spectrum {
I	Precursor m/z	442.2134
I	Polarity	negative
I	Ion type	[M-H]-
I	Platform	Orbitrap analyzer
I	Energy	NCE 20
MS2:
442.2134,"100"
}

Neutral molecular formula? C27H29N3O3.
